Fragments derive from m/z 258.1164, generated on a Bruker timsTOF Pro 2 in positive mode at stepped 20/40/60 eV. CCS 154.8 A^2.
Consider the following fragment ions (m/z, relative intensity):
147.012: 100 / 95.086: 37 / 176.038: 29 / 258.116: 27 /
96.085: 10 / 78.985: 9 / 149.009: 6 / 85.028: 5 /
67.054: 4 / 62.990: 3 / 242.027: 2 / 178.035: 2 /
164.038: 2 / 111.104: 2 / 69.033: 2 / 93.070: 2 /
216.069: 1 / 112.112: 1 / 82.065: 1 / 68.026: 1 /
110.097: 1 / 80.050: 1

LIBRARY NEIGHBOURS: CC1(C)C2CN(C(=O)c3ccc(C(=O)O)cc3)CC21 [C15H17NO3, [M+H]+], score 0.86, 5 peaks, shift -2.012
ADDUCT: [M+H-CH3OH]+
NEUTRAL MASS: 289.1348
CANDIDATE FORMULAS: C13H21ClFN3O (-1.3 ppm), C13H23NO4S (+1.9 ppm), C16H20ClN3 (+2.6 ppm); 19 CHNOPSFCl formulas within 10 ppm
FORMULA: C13H23NO4S
FRAGMENTS: 176.038 C6H10NO3S+; 147.012 C5H7O3S+; 95.086 C7H11+
GROUPS: amide; sulfone; methoxy; piperidine
SMILES: COC1CCN(C(=O)C2(S(C)(=O)=O)CC2)CC1(C)C
